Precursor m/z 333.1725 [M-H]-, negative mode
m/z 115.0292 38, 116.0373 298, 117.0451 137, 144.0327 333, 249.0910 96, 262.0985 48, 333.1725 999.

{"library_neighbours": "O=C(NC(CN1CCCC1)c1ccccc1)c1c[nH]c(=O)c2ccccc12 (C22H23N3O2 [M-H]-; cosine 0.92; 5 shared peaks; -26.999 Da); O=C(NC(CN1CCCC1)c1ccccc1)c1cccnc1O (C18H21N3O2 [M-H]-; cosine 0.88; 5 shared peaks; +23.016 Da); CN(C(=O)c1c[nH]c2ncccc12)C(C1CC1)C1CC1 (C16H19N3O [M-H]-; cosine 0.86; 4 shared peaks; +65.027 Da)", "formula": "C20H22N4O", "fragments": "144.0327 C8H4N2O-; 117.0451 C7H5N2-; 116.0373 C7H4N2-", "smiles": "O=C(NC(CN1CCCC1)c1ccccc1)c1c[nH]c2ncccc12", "instrument": "Bruker timsTOF Pro 2", "collision_energy": "stepped 20/40/60 eV", "ccs": "194.9"}
